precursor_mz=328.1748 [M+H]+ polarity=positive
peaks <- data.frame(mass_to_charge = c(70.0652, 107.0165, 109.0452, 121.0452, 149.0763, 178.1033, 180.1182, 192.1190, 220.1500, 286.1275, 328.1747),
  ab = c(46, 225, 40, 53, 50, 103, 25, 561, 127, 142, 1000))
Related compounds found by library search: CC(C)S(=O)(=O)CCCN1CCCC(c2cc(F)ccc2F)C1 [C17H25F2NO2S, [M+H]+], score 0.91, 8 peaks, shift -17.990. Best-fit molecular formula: C17H26FNO2S. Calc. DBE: 5. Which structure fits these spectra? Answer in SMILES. CC(C)S(=O)(=O)CCCN1CCC(c2ccc(F)cc2)CC1. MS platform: Bruker timsTOF Pro 2. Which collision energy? stepped 20/40/60 eV. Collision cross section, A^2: 178.1.
